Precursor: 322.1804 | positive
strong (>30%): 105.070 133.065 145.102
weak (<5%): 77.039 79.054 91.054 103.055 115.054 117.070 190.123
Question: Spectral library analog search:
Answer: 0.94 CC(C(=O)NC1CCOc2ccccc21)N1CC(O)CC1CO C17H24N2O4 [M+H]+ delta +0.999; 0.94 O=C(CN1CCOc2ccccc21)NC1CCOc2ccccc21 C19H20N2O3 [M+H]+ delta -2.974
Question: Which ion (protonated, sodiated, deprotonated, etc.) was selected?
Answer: [M+H]+
Question: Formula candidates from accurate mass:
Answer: C21H23NO2 (+0.8 ppm), C14H23N7S (-1.4 ppm), C18H24FNO3 (-2.8 ppm), C13H28ClN5S (-7.1 ppm); 26 CHNOPSFCl formulas within 10 ppm
Question: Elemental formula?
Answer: C21H23NO2
Question: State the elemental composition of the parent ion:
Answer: C21H24NO2+
Question: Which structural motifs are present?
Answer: amide, benzene ring
Question: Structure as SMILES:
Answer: N(C(=O)Cc1ccc2c(c1)CCCC2)C1CCOc2ccccc21
Question: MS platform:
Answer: Bruker timsTOF Pro 2
Question: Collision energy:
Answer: 40 eV
Question: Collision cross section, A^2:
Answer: 181.4
